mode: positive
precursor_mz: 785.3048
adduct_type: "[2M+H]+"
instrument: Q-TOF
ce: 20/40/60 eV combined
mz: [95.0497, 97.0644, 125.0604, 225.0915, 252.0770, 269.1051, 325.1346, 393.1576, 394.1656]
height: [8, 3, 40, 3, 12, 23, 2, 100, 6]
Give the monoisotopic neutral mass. 392.1485
Assigned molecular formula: C21H20N4O4
Structure, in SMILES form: COCC(NC(=O)c1cccc(-c2c[nH]c3nc(=O)n(C)c-3c2)c1)c1ccco1
